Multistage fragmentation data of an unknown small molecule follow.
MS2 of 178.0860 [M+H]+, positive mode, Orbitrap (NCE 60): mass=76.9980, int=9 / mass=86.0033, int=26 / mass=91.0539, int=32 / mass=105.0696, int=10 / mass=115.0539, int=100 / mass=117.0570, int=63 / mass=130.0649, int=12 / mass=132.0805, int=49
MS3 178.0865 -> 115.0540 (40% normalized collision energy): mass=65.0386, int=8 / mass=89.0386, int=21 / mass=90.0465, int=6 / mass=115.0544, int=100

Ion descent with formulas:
C10H12NO2+ -(CH5NO2)-> C9H7+
Question: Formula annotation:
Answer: C10H11NO2
Question: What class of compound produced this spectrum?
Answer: Carboxylic acids and derivatives
Question: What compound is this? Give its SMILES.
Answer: NC1(C(=O)O)Cc2ccccc2C1
